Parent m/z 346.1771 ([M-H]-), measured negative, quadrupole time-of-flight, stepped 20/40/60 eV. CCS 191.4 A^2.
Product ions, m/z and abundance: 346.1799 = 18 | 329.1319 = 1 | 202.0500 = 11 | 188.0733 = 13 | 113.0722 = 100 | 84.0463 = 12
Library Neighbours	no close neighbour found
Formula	C18H25N3O4
Smiles	C=CCc1cc(CNC(=O)N2CCNC(=O)C2C)cc(OC)c1OC
